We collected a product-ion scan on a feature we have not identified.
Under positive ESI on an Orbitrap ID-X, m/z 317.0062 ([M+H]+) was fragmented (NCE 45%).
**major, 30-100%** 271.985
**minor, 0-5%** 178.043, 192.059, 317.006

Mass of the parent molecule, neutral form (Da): 315.9993
Ion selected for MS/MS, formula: C10H14BrN4OS+
Peak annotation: 271.985 C9H11BrN3S+
m/z 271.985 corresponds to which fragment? C9H11BrN3S+
Neutral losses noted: CH3NO (formamide (or NH3 + CO)) to 271.985
Formula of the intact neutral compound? C10H13BrN4OS
2D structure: CSc1ncc(Br)c(N2CCCC2C(N)=O)n1
